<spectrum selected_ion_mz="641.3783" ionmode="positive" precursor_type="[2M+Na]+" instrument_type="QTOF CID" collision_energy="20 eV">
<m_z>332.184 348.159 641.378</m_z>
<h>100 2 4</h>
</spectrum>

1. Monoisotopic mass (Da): 309.1940
2. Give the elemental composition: C17H27NO4
3. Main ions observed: 332.184 C17H27NNaO4+
